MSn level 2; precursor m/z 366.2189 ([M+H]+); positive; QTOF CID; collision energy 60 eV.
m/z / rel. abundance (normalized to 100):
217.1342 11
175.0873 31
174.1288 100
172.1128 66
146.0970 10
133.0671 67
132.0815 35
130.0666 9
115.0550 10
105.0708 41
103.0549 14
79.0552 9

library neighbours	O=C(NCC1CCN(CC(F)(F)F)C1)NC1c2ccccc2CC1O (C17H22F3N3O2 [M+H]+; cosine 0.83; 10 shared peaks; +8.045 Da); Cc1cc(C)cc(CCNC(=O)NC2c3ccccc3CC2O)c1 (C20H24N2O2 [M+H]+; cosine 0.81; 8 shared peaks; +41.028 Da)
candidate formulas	C16H29F2N3O4 (-2.7 ppm), C22H27N3O2 (+3.5 ppm), C19H31N3O2S (-5.7 ppm), C16H32ClN3O4 (+9.6 ppm); 32 CHNOPSFCl formulas within 10 ppm
formula	C22H27N3O2
fragments	217.1342 C13H17N2O+, 175.0873 C10H11N2O+, 174.1288 C12H16N+, 172.1128 C12H14N+, 133.0671 C9H9O+, 132.0815 C9H10N+, 105.0708 C8H9+, 103.0549 C8H7+
rdbe	11
smiles	c12ccccc1CC(O)C2NC(=O)NC(C)c1cccc(N2CCCC2)c1
